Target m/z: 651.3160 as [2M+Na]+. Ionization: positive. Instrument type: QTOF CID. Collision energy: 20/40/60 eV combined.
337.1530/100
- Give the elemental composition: C18H22N2O3
- Parent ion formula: C36H44N4NaO6+
- What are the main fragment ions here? 337.1530 C18H22N2NaO3+
